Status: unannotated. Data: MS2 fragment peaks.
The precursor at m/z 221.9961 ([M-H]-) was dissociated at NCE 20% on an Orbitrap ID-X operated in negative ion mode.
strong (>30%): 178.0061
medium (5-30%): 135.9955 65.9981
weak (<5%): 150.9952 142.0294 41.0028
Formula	C10H6ClNO3
Smiles	O=C(O)c1cnoc1-c1ccc(Cl)cc1
